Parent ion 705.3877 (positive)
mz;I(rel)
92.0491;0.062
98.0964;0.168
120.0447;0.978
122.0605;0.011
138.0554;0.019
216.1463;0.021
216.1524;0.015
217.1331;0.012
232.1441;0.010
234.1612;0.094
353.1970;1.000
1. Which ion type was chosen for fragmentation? [2M+H]+
2. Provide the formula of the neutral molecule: C20H24N4O2
3. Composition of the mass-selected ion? C40H49N8O4+
4. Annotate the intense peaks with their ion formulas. 353.1970 C20H25N4O2+, 234.1612 C13H20N3O+, 120.0447 C7H6NO+, 98.0964 C6H12N+, 92.0491 C6H6N+
5. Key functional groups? amide, pyridine, pyrrolidine
6. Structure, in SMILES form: Cc1ccncc1C(=O)NCCC1CCN(C(=O)c2cnccc2C)C1
7. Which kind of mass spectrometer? Bruker timsTOF Pro 2
8. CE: 60 eV
9. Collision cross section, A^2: 252.6
